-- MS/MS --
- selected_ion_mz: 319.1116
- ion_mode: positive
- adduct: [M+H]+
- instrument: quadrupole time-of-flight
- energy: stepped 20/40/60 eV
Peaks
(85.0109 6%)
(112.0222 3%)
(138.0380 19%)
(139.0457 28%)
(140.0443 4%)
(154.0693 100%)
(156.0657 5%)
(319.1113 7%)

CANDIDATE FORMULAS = C16H18N2O3S (+1.6 ppm), C14H20F2N2S2 (+2.3 ppm), C9H12F6N6 (+4.9 ppm); 64 CHNOPSFCl formulas within 10 ppm
FORMULA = C16H18N2O3S
SMILES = CC(C)c1nc(C(C)NC(=O)c2ccc(C(=O)O)cc2)cs1
